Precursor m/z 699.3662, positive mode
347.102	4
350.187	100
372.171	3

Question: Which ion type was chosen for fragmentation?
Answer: [2M+H]+
Question: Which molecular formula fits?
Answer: C21H23N3O2
Question: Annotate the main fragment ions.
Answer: 350.187 C21H24N3O2+
Question: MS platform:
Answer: Bruker timsTOF Pro 2
Question: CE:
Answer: 20 eV
Question: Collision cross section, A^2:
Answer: 251.2
